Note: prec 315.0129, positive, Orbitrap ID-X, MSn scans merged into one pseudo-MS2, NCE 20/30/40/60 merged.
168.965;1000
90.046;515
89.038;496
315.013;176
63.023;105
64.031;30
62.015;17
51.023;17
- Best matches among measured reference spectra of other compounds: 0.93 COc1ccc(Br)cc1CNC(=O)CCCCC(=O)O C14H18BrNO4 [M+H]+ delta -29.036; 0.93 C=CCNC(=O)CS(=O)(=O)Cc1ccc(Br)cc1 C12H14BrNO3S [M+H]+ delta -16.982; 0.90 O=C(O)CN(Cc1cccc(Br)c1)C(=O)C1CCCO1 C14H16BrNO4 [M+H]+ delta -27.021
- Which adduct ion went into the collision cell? [M+H]+
- Empirical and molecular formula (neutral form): C15H11BrN2O
- Loss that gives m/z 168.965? C8H6N2O
- What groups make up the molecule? benzene ring, pyrimidine, aryl bromide
- Best-matching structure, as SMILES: O=c1c2ccccc2ncn1Cc1ccc(Br)cc1
